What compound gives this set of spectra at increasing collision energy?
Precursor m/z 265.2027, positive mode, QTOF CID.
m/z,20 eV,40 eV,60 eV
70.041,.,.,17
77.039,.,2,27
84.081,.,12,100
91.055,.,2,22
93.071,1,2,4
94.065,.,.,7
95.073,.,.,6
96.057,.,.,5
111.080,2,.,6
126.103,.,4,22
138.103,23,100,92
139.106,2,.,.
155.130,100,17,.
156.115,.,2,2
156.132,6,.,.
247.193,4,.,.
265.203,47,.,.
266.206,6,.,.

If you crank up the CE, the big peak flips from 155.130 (C7H15N4+) to 84.081 (C5H10N+).
- What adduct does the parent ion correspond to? [M+H]+
- Label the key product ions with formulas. 155.130 C7H15N4+, 138.103 C7H12N3+, 126.103 C6H12N3+, 91.055 C7H7+, 84.081 C5H10N+, 77.039 C6H5+, 70.041 C2H4N3+
- Neutral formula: C14H24N4O
- Deduced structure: [nH]1nc(CNC(=O)CCC2CCC2)nc1C(C)(C)C
